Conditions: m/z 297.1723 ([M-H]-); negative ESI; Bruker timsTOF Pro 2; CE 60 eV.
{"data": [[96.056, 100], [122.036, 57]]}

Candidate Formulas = C9H24ClFN8 (-0.2 ppm), C17H22N4O (+0.7 ppm), C16H27ClN2O (-5.4 ppm), C10H19FN10 (+5.9 ppm), C13H28ClFN2O2 (-9.2 ppm); 18 CHNOPSFCl formulas within 10 ppm
Formula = C17H22N4O
Fragments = 122.036 C5H4N3O-, 96.056 C4H6N3-
Smiles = CNCC(=O)Nc1c(C)cnn1C1CCCc2ccccc21
